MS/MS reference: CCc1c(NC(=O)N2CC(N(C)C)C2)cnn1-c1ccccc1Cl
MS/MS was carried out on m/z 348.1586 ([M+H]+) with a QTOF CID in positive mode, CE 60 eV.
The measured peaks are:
high (over 30%):
169.0766 [C11H9N2+] 166.0425 170.0762 233.0355 [C11H8ClN3O+] 138.0108 157.0733 171.0578 204.0333 [C10H7ClN3+] 184.0874 [C11H10N3+] 212.0826 [C12H10N3O+] 111.0002 [C6H4Cl+] 178.0299 84.0816 [C5H10N+] 121.0406 205.0532 [C11H10ClN2+] 165.0219
mid (5 to 30%):
220.0278 [C10H7ClN3O+] 158.0479 122.0479
CCS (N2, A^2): 188.5
